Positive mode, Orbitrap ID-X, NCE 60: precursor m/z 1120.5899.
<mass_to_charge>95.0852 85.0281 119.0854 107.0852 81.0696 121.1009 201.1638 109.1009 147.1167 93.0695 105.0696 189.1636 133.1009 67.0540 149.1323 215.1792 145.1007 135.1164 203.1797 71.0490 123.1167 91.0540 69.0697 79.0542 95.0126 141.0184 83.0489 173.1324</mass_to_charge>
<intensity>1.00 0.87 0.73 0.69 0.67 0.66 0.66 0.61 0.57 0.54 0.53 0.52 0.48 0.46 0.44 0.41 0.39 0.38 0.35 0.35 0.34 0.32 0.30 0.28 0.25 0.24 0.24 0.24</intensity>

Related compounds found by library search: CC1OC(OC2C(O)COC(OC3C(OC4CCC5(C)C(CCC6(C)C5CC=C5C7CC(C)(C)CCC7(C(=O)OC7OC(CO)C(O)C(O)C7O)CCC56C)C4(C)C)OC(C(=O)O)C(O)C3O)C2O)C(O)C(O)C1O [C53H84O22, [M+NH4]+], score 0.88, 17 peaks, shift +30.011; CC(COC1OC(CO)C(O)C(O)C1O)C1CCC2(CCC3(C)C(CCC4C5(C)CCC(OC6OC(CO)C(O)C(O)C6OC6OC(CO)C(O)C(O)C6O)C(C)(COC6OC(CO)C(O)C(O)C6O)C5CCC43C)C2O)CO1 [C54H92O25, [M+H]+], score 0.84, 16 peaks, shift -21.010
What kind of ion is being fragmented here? [M+NH4]+
Molecular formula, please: C54H86O23
Identify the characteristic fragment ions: 69.0697 = prenyl cation
What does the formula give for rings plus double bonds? 12
Biosynthetic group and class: Terpenoids / Triterpenoids / Oleanane triterpenoids
What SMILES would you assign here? CC1OC(OC2C(C(=O)O)OC(OC3CCC4(C)C(CCC5(C)C4CC=C4C6CC(C)(C)CCC6(C(=O)OC6OC(CO)C(O)C(O)C6O)CCC45C)C3(C)C)C(OC3OC(CO)C(O)C(O)C3O)C2O)C(O)C(O)C1O
Where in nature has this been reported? Schefflera arboricola
